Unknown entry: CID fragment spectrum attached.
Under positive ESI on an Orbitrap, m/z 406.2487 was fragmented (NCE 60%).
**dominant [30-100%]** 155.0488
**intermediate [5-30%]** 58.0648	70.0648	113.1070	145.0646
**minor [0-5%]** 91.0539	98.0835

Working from [M+H]+: M = 406.2487 - 1.0073 = 405.2414 Da.
Of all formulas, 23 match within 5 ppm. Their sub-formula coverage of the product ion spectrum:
C15H29F2N9O2 +0.5 ppm, 100%
C25H31N3O2 -0.5 ppm, 100%
C12H30F3N9O3 -2.3 ppm, 97%
C18H28FN9O +3.3 ppm, 100%
C22H32FN3O3 -3.3 ppm, 100%
Tie-break: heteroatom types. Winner C25H31N3O2 (-0.5 ppm, RDBE 12); runner-up C15H29F2N9O2 needs more element kinds.
Explaining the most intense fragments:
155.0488 C11H7O+, loss of C14H25N3O
145.0646 C10H9O+, loss of C15H23N3O
113.1070 C6H13N2+, loss of C19H19NO2
91.0539 C7H7+, loss of C18H25N3O2
70.0648 C4H8N+, loss of C21H24N2O2
58.0648 C3H8N+, loss of C22H24N2O2
Substructure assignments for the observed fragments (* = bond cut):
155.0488 *C(=O)c1cccc2ccccc12
113.1070 *CN1CCN(C)CC1
So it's CN1CCN(CC#CCOC2CCN(C(=O)c3cccc4ccccc34)CC2)CC1, which fits C25H31N3O2.
